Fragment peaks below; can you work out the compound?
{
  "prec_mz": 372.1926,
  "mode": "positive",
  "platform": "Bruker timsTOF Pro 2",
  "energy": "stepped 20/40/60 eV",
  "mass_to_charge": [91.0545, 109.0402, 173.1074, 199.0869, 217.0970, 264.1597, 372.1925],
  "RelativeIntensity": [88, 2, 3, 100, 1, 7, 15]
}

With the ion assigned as [M+H]+, the free molecule has mass 372.1926 - 1.0073 = 371.1853.
We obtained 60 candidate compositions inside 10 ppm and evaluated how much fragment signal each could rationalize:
C21H21N7 -1.4 ppm, 99%
C20H25N3O4 +2.2 ppm, 100%
C18H30NO5P -2.3 ppm, 100%
C19H30ClNO4 -2.7 ppm, 100%
C18H22FN7O -4.5 ppm, 100%
Candidate C20H25N3O4 preferred (+2.2 ppm, RDBE 10); candidates such as C18H30NO5P achieve the same coverage only with more heteroatom kinds.
Observed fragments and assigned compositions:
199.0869 C12H11N2O+, loss of C8H15NO3
91.0545 C7H7+, loss of C13H19N3O4; benzyl/tropylium
Our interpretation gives 3-[1-(1-benzyl-5-methyl-1H-pyrazol-4-yl)-N-(oxan-4-yl)formamido]propanoic acid (C20H25N3O4): Cc1c(C(=O)N(CCC(=O)O)C2CCOCC2)cnn1Cc1ccccc1
